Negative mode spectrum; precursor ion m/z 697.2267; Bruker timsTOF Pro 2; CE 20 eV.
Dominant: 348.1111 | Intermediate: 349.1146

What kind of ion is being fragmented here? [2M-H]-. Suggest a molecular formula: C18H15N5O3. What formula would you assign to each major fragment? 348.1111 C18H14N5O3-.
